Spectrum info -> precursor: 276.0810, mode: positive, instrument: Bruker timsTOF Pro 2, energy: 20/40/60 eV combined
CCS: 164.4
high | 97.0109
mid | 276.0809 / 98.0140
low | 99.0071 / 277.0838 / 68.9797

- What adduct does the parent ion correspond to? [M+H]+
- Anyone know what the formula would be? C13H13N3O2S
- Precursor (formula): C13H14N3O2S+
- Fragment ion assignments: 97.0109 C5H5S+
- RDBE: 9
- SMILES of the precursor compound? Cc1cc(-c2nnc(NCc3ccsc3)o2)c(C)o1
- Name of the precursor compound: 5-(2,5-dimethylfuran-3-yl)-N-[(thiophen-3-yl)methyl]-1,3,4-oxadiazol-2-amine
